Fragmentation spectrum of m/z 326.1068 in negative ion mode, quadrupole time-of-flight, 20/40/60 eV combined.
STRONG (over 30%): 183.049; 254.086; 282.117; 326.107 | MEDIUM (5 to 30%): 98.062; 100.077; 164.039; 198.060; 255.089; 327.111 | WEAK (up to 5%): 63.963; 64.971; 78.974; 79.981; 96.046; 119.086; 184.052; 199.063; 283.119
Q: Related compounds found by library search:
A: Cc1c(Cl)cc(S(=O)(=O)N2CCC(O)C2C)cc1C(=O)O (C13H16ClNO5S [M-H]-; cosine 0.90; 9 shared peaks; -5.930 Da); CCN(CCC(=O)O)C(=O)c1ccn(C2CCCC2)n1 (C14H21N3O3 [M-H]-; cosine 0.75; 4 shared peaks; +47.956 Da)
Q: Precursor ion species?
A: [M-H]-
Q: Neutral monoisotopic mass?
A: 327.1140
Q: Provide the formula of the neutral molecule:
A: C15H21NO5S
Q: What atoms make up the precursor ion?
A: C15H20NO5S-
Q: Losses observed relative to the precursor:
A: CO2 (carbon dioxide) to 282.117
Q: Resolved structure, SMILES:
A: CC(C)c1ccc(C(=O)O)cc1S(=O)(=O)N1CCC(O)C1C
